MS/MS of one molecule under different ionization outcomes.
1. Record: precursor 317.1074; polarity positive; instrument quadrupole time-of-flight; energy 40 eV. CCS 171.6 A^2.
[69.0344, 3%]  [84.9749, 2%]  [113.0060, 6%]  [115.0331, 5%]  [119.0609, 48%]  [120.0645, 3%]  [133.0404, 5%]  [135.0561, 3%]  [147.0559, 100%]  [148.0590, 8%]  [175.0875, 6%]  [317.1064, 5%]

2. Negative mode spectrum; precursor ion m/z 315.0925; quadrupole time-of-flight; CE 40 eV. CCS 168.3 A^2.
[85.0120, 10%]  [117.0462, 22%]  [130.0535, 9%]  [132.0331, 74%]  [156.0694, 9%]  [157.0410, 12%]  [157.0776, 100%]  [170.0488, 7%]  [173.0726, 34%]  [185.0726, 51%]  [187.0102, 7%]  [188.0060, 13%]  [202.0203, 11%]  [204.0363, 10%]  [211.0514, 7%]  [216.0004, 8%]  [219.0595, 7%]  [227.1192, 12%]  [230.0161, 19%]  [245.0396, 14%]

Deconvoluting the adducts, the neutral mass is 316.1001 from 317.1074 as [M+H]+; 316.0998 from 315.0925 as [M-H]-.
{"formula": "C15H16N4O2S", "fragments": "from the [M+H]+ precursor, 175.0875 C10H11N2O+, 147.0559 C8H7N2O+, 133.0404 C7H5N2O+, 119.0609 C7H7N2+, 115.0331 C4H7N2S+", "smiles": "CCc1nnsc1C(=O)N1CC(C)C(=O)Nc2ccccc21"}
